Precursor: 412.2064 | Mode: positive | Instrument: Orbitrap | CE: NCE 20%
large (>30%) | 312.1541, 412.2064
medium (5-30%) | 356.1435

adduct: [M+Na]+
formula: C18H27N7O3
neutral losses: C4H8 (butene) to 356.1435, C5H8O2 (a Boc group, as isobutene + CO2) to 312.1541
smiles: CC(NC(=O)OC(C)(C)C)C(=O)NCc1nnc2ccc(N3CCCC3)nn12
